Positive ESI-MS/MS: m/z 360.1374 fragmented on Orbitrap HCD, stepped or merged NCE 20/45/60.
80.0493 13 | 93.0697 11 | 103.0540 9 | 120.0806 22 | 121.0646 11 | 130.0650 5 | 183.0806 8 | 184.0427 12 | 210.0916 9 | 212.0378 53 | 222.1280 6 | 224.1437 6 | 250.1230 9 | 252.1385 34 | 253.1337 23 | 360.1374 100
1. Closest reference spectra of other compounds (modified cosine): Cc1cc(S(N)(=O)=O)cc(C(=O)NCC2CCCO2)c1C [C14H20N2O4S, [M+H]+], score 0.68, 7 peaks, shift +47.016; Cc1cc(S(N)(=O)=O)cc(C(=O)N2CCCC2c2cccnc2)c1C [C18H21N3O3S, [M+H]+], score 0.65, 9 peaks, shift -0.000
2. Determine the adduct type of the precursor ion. [M+H]+
3. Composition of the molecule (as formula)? C18H21N3O3S
4. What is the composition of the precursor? C18H22N3O3S+
5. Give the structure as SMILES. C1CCC(c2ccncc2)N1C(=O)c1cc(S(N)(=O)=O)cc(C)c1C
